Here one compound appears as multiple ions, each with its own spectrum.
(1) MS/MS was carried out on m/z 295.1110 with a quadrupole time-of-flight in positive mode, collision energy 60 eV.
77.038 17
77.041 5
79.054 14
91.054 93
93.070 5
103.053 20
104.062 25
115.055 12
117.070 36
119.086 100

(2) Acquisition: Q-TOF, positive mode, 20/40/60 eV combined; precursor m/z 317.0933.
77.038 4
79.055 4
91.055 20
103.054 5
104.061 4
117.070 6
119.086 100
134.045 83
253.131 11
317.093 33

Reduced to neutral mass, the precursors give 294.1037 from 295.1110 as [M+H]+, 294.1041 from 317.0933 as [M+Na]+.
1. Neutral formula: C14H18N2O3S
2. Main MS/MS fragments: from the [M+Na]+ precursor, 134.045 C5H7N2NaO+, 119.086 C9H11+, 117.070 C9H9+, 103.054 C8H7+, 91.055 C7H7+
3. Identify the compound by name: 2-{1-[(2,5-dimethylphenyl)methanesulfonyl]ethyl}-5-methyl-1,3,4-oxadiazole
4. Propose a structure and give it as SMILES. Cc1ccc(C)c(CS(=O)(=O)C(C)c2nnc(C)o2)c1
